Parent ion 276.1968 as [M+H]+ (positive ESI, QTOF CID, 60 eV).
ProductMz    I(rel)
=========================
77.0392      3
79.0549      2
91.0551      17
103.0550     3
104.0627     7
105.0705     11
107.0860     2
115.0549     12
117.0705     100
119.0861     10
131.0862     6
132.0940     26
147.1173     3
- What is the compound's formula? C17H25NO2
- Which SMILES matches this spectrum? CC(C)(C)c1ccc(CN2CCCC(C(=O)O)C2)cc1
